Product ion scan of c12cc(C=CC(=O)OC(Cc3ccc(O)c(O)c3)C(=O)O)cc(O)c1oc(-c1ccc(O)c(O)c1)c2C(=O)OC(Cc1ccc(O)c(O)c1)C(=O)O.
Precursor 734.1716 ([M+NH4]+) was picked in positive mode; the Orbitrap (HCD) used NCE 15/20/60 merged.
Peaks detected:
-----
111.0438:0.03 <C6H7O2+>
139.0387:0.04
181.0495:0.03 <C9H9O4+>
209.0597:0.04
237.0547:0.06 <C15H9O3+>
247.0392:0.02 <C16H7O3+>
265.0495:0.12 <C16H9O4+>
275.0343:0.08 <C17H7O4+>
293.0448:0.12 <C17H9O5+>
303.0292:0.02 <C18H7O5+>
321.0394:1.00 <C18H9O6+>
339.0500:0.11 <C18H11O7+>
519.0920:0.18 <C27H19O11+>
-----
